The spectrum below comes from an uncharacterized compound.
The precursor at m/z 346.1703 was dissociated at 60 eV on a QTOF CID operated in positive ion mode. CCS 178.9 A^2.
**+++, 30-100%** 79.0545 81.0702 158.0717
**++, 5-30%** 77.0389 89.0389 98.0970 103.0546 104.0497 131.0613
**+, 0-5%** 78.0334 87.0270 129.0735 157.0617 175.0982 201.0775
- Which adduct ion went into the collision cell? [M+H]+
- Looking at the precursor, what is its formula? C17H24N5OS+
- Write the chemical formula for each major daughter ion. 158.0717 C9H8N3+; 104.0497 C7H6N+; 81.0702 C6H9+; 79.0545 C6H7+; 77.0389 C6H5+
- m/z 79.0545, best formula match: C6H7+
- Which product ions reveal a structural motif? 77.0389 = phenyl
- Give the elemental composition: C17H23N5OS
- What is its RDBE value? 9
- Which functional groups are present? urea; thioether; benzene ring
- Elucidated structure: CSC1CCCCC1NC(=O)NCc1cccc(-n2cncn2)c1
